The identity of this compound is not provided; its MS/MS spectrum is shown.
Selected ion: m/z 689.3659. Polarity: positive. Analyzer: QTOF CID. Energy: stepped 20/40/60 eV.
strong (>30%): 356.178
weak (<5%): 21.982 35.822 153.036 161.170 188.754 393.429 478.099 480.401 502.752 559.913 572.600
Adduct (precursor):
[2M+Na]+
Monoisotopic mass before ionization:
333.1875
Product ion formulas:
356.178 C18H27N3NaOS+
The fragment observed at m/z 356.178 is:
C18H27N3NaOS+
Neutral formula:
C18H27N3OS
How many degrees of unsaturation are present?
7
Structural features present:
tertiary amine, urea, thioether, benzene ring, piperidine
Structure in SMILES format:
C=CCN1CCC(NC(=O)NC(C)c2ccccc2SC)CC1
